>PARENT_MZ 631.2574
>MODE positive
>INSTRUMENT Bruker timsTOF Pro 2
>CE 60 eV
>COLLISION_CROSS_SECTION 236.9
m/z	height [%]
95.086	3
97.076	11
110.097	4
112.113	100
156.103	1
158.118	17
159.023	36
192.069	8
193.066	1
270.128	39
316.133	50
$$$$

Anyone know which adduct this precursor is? [2M+H]+. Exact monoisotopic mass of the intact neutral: 315.1253. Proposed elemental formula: C13H21N3O4S. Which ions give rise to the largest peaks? 158.118 C8H16NO2+; 112.113 C7H14N+; 97.076 C5H9N2+. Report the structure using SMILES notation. Cc1n[nH]c(C)c1S(=O)(=O)N1CCCCCCC1C(=O)O.
